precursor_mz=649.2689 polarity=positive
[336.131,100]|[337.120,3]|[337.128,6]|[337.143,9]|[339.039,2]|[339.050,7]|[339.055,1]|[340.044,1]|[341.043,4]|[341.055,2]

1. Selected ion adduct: [2M+Na]+
2. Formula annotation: C15H18F3N3O
3. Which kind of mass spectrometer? Bruker timsTOF Pro 2
4. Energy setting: 20 eV
5. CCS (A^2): 239.7
